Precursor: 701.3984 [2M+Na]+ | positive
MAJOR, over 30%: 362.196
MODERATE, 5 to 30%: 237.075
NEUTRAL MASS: 339.2059
FORMULA: C19H25N5O
SMILES: c1cccc(-n2cc(C(C)NC(=O)N(CC3CC3)CC3CC3)nn2)c1
INSTRUMENT: Bruker timsTOF Pro 2
COLLISION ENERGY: 40 eV
CCS: 274.2
